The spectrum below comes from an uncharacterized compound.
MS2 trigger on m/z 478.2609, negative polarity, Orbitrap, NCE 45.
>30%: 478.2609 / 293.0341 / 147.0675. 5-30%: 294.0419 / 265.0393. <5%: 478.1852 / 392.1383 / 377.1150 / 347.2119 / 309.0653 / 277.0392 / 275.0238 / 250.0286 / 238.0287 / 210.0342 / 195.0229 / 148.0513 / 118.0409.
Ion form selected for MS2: [M-H]-. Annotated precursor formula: C27H33FN5O2-. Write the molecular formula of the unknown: C27H34FN5O2. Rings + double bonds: 13. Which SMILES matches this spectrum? CN1C(=O)C(F)=CC2(C)C3CCC4(C)C(C(=O)NCc5nc6ncccc6[nH]5)CCC4C3CCC12.
